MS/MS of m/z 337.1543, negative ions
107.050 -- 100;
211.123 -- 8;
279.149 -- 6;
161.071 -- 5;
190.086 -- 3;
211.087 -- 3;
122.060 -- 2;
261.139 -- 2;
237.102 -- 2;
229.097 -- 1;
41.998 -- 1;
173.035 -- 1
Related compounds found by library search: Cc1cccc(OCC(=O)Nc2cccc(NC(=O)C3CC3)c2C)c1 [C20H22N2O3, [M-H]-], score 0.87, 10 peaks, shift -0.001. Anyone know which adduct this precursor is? [M-H]-. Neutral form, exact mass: 338.1630. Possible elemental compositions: C20H25ClF2 (+0.9 ppm), C15H23ClN6O (-1.8 ppm), C16H26F3O2P (-2.0 ppm), C20H22N2O3 (-4.3 ppm); 25 CHNOPSFCl formulas within 5 ppm. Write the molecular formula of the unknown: C20H22N2O3. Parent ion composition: C20H21N2O3-. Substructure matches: amide; benzene ring. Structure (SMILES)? c1(C)ccccc1OCC(=O)Nc1ccc(C)c(NC(=O)C2CC2)c1. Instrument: Orbitrap ID-X. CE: NCE 60%.
